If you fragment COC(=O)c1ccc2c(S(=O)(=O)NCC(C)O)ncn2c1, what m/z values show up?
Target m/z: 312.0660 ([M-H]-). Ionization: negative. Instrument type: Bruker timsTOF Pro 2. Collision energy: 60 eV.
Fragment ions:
63.962:3[O2S-] 67.030:4 77.964:7[NO2S-] 88.019:3 89.028:19 102.033:2 103.031:100 115.031:66[C7H3N2-] 116.039:72[C7H4N2-] 117.047:15[C7H5N2-] 117.049:3 117.054:2 147.019:4 175.051:4[C9H7N2O2-]
